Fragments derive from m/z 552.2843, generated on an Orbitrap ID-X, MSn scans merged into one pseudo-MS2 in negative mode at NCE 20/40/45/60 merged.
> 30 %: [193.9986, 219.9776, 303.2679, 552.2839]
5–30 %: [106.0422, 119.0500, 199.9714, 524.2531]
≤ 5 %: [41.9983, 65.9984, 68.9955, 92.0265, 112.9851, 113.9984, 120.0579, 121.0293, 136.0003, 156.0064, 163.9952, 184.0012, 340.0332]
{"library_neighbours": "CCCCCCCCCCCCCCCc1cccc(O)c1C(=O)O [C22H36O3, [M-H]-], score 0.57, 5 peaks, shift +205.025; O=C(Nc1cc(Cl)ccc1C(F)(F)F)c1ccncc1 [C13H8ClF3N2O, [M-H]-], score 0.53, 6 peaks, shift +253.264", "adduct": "[M-H]-", "candidate_formulas": "C23H40F4N7O2P (-0.3 ppm), C19H46ClFN7O6P (-0.7 ppm), C18H44FN7O9S (+1.9 ppm), C31H43ClF3NO2 (-3.4 ppm), C31H46Cl2FNO2 (+4.7 ppm); 124 CHNOPSFCl formulas within 5 ppm", "formula": "C31H43ClF3NO2", "diagnostic_ions": "41.9983 = cyanate", "class": "Benzene and substituted derivatives / Anilides", "smiles": "CCCCCCCCCCCCCCCc1cccc(OCC)c1C(=O)Nc1ccc(Cl)c(C(F)(F)F)c1", "name": "CTPB"}
